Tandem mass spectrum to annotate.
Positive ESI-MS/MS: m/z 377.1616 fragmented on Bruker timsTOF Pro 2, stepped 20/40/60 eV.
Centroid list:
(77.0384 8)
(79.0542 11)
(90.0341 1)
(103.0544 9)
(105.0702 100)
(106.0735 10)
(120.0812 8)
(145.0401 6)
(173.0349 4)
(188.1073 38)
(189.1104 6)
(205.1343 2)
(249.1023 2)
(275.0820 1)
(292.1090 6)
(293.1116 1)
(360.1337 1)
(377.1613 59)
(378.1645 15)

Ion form [M+H]+; neutral M computed as 377.1616 - 1.0073 = 376.1543.
Entry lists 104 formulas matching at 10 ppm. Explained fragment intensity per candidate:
C14H20N10OS +0.3 ppm, 83%
C12H22FN8O3P +1.8 ppm, 86%
C21H20N4O3 +2.1 ppm, 85%
C11H21FN10O2S -2.8 ppm, 83%
C11H18F2N10O3 +3.1 ppm, 87%
Candidate C21H20N4O3 preferred (+2.1 ppm, RDBE 14); candidates such as C11H18F2N10O3 achieve the same coverage only with more heteroatom kinds.
Fragment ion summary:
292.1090 C17H14N3O2+, loss of C4H7NO
188.1073 C12H14NO+, loss of C9H7N3O2
173.0349 C9H5N2O2+, loss of C12H16N2O
145.0401 C8H5N2O+, loss of C13H16N2O2
120.0812 C8H10N+, loss of C13H11N3O3
105.0702 C8H9+, loss of C13H12N4O3
103.0544 C8H7+, loss of C13H14N4O3
79.0542 C6H7+, loss of C15H14N4O3
77.0384 C6H5+, loss of C15H16N4O3; phenyl
Answer: 4-oxo-N-({3-[(2-oxopyrrolidin-1-yl)methyl]phenyl}methyl)-1,4-dihydrocinnoline-3-carboxamide; C21H20N4O3; O=C(NCc1cccc(CN2CCCC2=O)c1)c1n[nH]c2ccccc2c1=O
